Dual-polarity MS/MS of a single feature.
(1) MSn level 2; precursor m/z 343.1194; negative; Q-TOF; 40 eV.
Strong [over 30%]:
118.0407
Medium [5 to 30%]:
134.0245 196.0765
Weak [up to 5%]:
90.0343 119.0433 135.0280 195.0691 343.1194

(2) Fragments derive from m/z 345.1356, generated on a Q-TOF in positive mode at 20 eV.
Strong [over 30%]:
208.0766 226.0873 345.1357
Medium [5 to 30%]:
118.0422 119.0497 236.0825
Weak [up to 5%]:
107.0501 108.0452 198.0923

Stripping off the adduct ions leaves 344.1267 from 343.1194 as [M-H]-, 344.1283 from 345.1356 as [M+H]+.
Q: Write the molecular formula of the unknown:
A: C20H16N4O2
Q: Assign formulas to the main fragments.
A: from the [M+H]+ precursor, 236.0825 C14H10N3O+, 226.0873 C14H12NO2+, 208.0766 C14H10NO+, 119.0497 C8H7O+
Q: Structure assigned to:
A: 4-[(1H-1,2,3-benzotriazol-1-yl)methyl]-N-(2-hydroxyphenyl)benzamide
Q: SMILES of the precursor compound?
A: O=C(Nc1ccccc1O)c1ccc(Cn2nnc3ccccc32)cc1
